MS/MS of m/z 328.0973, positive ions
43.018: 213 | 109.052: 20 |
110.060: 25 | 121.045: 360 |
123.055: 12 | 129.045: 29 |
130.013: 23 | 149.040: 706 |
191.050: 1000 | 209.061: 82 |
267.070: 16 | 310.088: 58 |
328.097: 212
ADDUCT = [M+H]+
CANDIDATE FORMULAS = C12H15FN5O3P (+1.1 ppm), C11H22NO6PS (-1.6 ppm), C18H14FNO4 (-2.0 ppm), C10H19Cl2F4N3 (+2.5 ppm); 32 CHNOPSFCl formulas within 5 ppm
FORMULA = C18H14FNO4
FRAGMENTS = 191.050 C11H8FO2+, 149.040 C9H6FO+, 121.045 C8H6F+
SMILES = CC(=O)C1=C(O)C(=O)N(c2ccc(O)cc2)C1c1cccc(F)c1
INSTRUMENT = Orbitrap ID-X
COLLISION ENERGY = merged NCE 20/30/60
